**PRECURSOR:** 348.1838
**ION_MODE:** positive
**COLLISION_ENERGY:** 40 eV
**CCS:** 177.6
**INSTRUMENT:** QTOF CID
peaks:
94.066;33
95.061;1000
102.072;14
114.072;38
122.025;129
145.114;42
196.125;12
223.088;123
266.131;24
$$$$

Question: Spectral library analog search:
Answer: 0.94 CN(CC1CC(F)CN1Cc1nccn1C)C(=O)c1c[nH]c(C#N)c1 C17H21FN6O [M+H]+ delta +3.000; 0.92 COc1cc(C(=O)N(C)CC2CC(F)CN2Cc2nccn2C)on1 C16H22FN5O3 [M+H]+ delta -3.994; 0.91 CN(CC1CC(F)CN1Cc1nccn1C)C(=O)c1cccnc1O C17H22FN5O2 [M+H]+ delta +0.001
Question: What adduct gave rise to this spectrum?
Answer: [M+H]+
Question: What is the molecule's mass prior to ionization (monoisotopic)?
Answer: 347.1758
Question: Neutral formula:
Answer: C17H22FN5O2
Question: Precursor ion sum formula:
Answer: C17H23FN5O2+
Question: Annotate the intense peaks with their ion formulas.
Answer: 223.088 C11H12FN2O2+; 145.114 C7H14FN2+; 122.025 C6H4NO2+; 114.072 C6H9FN+
Question: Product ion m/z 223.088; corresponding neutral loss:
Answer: C6H11N3
Question: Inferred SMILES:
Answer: CN(CC1CC(F)CN1Cc1nccn1C)C(=O)c1ccc(O)nc1
